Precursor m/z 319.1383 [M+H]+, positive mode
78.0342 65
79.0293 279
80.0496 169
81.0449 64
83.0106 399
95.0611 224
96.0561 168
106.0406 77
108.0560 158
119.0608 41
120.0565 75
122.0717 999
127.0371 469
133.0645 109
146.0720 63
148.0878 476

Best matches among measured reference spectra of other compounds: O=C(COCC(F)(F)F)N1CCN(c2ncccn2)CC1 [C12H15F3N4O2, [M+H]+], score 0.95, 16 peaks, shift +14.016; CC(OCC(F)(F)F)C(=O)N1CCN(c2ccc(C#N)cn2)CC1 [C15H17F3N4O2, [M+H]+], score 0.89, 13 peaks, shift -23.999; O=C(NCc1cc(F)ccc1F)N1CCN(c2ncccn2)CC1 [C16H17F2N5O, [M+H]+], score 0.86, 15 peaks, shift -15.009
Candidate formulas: C14H21F2N2O2P (+0.5 ppm), C13H17F3N4O2 (+2.1 ppm), C11H14N10O2 (+2.8 ppm), C15H26O3S2 (-4.1 ppm), C9H24Cl2N6O2 (-8.7 ppm); 46 CHNOPSFCl formulas within 10 ppm
Write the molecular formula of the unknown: C13H17F3N4O2
To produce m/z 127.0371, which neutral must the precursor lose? C9H12N4O
Functional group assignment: amide, piperazine, pyrimidine, trifluoromethyl
Proposed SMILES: c1(N2CCN(C(=O)C(C)OCC(F)(F)F)CC2)ncccn1
Instrument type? Bruker timsTOF Pro 2
Energy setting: 60 eV
Collision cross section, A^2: 162.3
